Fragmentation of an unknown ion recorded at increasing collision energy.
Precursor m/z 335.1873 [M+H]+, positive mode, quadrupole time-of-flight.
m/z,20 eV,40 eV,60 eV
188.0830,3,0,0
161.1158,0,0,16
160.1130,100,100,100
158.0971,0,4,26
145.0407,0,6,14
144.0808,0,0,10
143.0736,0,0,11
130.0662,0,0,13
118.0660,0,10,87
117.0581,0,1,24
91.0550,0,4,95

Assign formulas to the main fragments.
160.1130 C11H14N+, 158.0971 C11H12N+, 145.0407 C8H5N2O+, 144.0808 C10H10N+, 143.0736 C10H9N+, 130.0662 C9H8N+, 118.0660 C8H8N+, 117.0581 C8H7N+
Molecular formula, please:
C20H22N4O
Enter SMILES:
CN(Cc1ccccc1N1CCCC1)C(=O)c1cn2ccccc2n1
